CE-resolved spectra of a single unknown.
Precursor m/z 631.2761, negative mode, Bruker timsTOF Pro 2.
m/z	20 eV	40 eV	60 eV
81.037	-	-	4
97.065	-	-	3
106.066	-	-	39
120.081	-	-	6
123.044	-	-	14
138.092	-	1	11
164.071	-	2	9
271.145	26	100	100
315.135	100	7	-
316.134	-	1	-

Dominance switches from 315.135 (C17H19N2O4-) to 271.145 (C16H19N2O2-) across the collision energy range.
Adduct: [2M-H]-
Fragments: 315.135 C17H19N2O4-; 271.145 C16H19N2O2-; 138.092 C8H12NO-; 106.066 C7H8N-
Formula: C17H20N2O4
Smiles: Cc1noc(C)c1C(C)CC(=O)Nc1ccccc1CC(=O)O
